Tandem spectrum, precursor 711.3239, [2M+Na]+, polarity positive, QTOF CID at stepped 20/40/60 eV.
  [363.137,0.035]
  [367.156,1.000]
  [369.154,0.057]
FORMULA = C18H24N4OS
